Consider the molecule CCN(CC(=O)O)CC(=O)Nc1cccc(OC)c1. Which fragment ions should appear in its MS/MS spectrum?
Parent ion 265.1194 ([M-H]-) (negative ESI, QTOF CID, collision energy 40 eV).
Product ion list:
peak 107.0379 / 0.29;
peak 122.0611 / 0.26;
peak 134.0249 / 1.00;
peak 148.0400 / 0.06
